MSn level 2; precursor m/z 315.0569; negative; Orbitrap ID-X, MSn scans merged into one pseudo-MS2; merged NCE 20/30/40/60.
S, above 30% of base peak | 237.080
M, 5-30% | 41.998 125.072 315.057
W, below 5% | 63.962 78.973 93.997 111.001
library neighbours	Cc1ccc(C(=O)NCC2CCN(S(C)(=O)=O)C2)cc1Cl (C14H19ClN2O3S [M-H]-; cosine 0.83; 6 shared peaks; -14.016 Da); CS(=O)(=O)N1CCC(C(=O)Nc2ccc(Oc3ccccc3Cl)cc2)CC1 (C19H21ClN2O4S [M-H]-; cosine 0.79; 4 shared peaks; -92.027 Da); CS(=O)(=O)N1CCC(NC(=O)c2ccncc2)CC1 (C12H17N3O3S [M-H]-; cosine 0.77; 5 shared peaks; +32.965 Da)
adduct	[M-H]-
neutral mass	316.0648
formula	C13H17ClN2O3S
fragments	237.080 C12H14ClN2O-, 125.072 C6H9N2O-, 111.001 C6H4Cl-, 93.997 CH4NO2S-, 41.998 CNO-
smiles	CS(=O)(=O)N1CCCC(NC(=O)c2cccc(Cl)c2)C1
